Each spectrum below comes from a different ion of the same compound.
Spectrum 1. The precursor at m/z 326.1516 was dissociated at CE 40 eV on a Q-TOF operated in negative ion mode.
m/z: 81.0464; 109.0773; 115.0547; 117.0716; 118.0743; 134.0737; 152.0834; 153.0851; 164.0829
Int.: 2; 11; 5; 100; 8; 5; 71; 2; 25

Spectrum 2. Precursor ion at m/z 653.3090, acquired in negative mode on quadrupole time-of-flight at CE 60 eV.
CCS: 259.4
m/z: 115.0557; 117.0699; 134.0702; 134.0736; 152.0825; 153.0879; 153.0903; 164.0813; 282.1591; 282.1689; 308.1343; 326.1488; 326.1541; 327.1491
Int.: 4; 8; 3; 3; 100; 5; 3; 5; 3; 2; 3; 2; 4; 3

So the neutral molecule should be 327.1589 from 326.1516 as [M-H]-; 327.1581 from 653.3090 as [2M-H]-.
formula: C18H21N3O3
fragments: from the [2M-H]- precursor, 164.0813 C8H10N3O-; 152.0825 C7H10N3O-; 117.0699 C9H9-; 115.0557 C9H7-
smiles: CCCc1cc(C(=O)N2CC(C(=O)O)C(c3ccccc3)C2)[nH]n1
